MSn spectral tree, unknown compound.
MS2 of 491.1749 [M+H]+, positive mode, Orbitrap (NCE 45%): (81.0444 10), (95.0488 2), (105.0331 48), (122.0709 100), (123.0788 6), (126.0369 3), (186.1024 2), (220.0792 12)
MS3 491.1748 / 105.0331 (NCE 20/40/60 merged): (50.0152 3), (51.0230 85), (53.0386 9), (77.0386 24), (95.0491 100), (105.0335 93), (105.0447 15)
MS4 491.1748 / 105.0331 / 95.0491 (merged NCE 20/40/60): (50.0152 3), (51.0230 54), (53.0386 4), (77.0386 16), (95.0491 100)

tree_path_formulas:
C26H27N4O4S+, minus C19H22N4O3S gives C7H5O+
Formula	C26H26N4O4S
Class	Benzene and substituted derivatives / Benzoic acids and derivatives
Smiles	CC(=C(CCOC(=O)c1ccccc1)SC(=O)c1ccccc1)N(C=O)Cc1cnc(C)nc1N
Name	Bentiamine
